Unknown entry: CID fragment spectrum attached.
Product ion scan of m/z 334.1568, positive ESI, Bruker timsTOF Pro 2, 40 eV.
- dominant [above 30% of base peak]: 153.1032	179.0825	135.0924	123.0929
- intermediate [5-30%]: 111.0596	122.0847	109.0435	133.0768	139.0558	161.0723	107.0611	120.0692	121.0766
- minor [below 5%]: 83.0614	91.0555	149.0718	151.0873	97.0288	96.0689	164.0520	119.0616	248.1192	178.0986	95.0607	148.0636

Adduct [M+H]+ -> M = 334.1568 - 1.0073 = 333.1495 Da
Taking C17H20FN3O3 from the 47 candidates at 10 ppm (+2.0 ppm error, RDBE 9).
Fragment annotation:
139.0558 C8H8FO+, loss of C9H13N3O2
121.0766 C7H9N2+, loss of C10H12FNO3
111.0596 C7H8F+, loss of C10H13N3O3
109.0435 C7H6F+, loss of C10H15N3O3; fluorobenzyl
83.0614 C4H7N2+, loss of C13H14FNO3
Q: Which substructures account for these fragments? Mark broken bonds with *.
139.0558 *Cc1ccc(CO)c(F)c1
83.0614 *c1nccn1C
This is (2R,3R)-N-{[3-fluoro-4-(hydroxymethyl)phenyl]methyl}-2-(1-methyl-1H-imidazol-2-yl)oxolane-3-carboxamide (C17H20FN3O3): Cn1ccnc1C1OCCC1C(=O)NCc1ccc(CO)c(F)c1
